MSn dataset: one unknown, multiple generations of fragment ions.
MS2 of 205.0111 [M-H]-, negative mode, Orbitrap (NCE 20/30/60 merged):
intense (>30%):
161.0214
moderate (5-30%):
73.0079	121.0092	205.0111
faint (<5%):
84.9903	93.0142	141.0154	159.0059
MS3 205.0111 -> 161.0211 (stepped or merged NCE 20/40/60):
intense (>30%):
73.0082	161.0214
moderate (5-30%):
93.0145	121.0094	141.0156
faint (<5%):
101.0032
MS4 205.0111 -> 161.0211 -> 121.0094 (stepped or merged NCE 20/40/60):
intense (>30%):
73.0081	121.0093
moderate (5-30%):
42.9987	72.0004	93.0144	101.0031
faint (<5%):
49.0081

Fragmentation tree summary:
C8H4F3O3- -(CO2)-> C7H4F3O- -(F2H2)-> C7H2FO-
Q: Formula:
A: C8H5F3O3
Q: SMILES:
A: O=C(O)c1cc(O)cc(C(F)(F)F)c1
Q: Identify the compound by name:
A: 3-hydroxy-5-(trifluoromethyl)benzoic Acid
